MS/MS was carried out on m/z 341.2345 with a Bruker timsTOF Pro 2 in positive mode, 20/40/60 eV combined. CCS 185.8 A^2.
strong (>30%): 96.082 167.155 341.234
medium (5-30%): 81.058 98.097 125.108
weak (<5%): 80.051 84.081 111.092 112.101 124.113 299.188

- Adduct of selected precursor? [M+H]+
- Exact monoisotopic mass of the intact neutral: 340.2263
- Formula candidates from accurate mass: C20H28N4O (+2.7 ppm), C10H29FN10S (-2.7 ppm), C19H32O5 (+6.6 ppm), C13H25FN10 (+7.2 ppm); 20 CHNOPSFCl formulas within 10 ppm
- What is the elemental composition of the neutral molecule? C20H28N4O
- Propose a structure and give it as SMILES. Cc1ccccc1Cc1nnc(CN2CC(N3CCCC3)CC2C)o1
